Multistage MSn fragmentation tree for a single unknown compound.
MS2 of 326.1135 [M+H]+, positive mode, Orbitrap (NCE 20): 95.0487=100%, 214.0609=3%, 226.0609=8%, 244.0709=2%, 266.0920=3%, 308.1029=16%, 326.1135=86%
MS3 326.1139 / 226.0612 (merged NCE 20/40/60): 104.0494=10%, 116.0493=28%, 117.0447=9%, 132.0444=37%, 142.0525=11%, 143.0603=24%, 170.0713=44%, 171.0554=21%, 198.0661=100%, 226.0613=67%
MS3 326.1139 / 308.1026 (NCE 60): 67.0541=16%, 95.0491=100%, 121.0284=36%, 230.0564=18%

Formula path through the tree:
C17H16N3O4+, minus C5H8O2 gives C12H8N3O2+
C17H16N3O4+, minus H2O gives C17H14N3O3+
formula	C17H15N3O4
smiles	c1cn(-c2cccc(NC(=O)Cc3ccc(C)o3)c2)nc1C(=O)O
